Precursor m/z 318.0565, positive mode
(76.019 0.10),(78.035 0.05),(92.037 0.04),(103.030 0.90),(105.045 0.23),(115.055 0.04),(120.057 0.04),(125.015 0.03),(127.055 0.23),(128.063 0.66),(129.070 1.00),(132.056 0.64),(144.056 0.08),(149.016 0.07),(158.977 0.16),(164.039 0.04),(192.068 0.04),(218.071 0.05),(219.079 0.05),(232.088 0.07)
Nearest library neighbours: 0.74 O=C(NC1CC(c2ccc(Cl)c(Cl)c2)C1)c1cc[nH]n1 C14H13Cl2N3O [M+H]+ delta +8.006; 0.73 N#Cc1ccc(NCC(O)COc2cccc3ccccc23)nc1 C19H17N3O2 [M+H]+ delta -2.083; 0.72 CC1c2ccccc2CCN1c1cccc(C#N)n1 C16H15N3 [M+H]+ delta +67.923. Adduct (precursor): [M+H]+. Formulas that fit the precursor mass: C12H16NO5PS (+1.7 ppm), C16H13Cl2N3 (+1.8 ppm), C16H12FNO3S (-9.4 ppm); 73 CHNOPSFCl formulas within 10 ppm. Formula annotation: C16H13Cl2N3. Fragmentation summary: 129.070 C10H9+; 128.063 C10H8+; 103.030 C6H3N2+. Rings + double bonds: 11. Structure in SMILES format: CC1c2cc(Cl)cc(Cl)c2CCN1c1cccc(C#N)n1. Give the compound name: 6-(5,7-dichloro-1-methyl-1,2,3,4-tetrahydroisoquinolin-2-yl)pyridine-2-carbonitrile. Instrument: Bruker timsTOF Pro 2. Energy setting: 60 eV. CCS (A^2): 175.6.
